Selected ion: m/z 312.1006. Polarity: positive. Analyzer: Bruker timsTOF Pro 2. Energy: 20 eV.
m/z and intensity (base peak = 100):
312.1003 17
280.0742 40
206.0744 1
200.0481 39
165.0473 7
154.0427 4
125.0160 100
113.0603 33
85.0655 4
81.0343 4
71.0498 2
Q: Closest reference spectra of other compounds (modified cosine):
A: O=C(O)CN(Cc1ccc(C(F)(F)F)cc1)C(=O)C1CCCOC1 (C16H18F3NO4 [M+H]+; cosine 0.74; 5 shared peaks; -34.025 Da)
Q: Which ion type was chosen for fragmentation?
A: [M+H]+
Q: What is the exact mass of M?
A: 311.0924
Q: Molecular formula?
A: C15H18ClNO4
Q: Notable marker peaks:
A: 125.0160 = chlorobenzyl
Q: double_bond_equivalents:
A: 7
Q: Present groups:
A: carboxylic acid, amide, methoxy, benzene ring, aryl chloride
Q: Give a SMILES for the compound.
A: c1(Cl)ccc(CN(CC(=O)O)C(=O)C2CC(OC)C2)cc1
Q: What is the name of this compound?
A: 2-{N-[(4-chlorophenyl)methyl]-1-(3-methoxycyclobutyl)formamido}acetic acid
